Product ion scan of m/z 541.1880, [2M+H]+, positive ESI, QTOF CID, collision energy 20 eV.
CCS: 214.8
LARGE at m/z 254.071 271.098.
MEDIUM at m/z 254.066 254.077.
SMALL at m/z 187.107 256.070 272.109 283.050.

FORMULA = C9H14N6O2S
PRECURSOR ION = C18H29N12O4S2+
FRAGMENTS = 254.071 C9H12N5O2S+
GROUPS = amide; imide; urea; thioether
SMILES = C=CCn1c(N)nnc1SC(C)C(=O)NC(N)=O
